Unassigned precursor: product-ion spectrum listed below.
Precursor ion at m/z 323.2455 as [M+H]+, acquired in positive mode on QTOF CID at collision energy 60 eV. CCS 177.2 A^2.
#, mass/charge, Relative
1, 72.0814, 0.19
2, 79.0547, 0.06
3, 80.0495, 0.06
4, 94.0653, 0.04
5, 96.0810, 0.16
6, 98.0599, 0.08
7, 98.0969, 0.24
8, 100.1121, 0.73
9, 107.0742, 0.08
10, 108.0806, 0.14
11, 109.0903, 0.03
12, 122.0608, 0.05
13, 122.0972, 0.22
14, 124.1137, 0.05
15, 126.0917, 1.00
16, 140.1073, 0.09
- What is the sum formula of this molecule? C17H30N4O2
- What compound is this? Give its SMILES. CCN(CC)CCN1CCCC(O)(Cc2nc(C3CC3)no2)C1
